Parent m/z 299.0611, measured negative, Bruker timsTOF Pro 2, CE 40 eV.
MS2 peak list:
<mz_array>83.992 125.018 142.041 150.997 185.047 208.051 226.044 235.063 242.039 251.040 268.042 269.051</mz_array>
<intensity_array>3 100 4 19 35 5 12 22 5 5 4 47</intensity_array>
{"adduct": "[M-H]-", "formula": "C14H12N4O2S", "smiles": "O=C(Nc1nc2c(s1)COCC2)c1cccc2cn[nH]c12"}
